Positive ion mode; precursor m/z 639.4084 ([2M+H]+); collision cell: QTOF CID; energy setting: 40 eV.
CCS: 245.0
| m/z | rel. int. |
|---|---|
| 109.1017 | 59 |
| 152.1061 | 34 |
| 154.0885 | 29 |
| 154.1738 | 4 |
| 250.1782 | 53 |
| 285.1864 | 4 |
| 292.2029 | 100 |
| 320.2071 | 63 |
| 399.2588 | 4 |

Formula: C16H25N5O2
Fragments: 154.0885 C8H12NO2+; 109.1017 C8H13+
Rdbe: 7
Smiles: CC1(C)CN(C(=O)CC2(n3cnnn3)CCOCC2)C1C1CC1
Name: 1-(2-cyclopropyl-3,3-dimethylazetidin-1-yl)-2-[4-(1H-1,2,3,4-tetrazol-1-yl)oxan-4-yl]ethan-1-one
